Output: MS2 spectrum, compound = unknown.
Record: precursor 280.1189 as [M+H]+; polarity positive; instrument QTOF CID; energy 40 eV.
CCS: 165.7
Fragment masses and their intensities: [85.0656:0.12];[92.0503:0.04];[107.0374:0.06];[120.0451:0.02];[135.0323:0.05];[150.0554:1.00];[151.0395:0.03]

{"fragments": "150.0554 C8H8NO2+; 135.0323 C7H5NO2+; 107.0374 C6H5NO+; 92.0503 C6H6N+; 85.0656 C5H9O+", "formula": "C14H17NO5", "rdbe": "7", "groups": "carboxylic acid, amide, methoxy, benzene ring", "smiles": "COc1cc(NC(=O)C2CCC(C)O2)ccc1C(=O)O"}
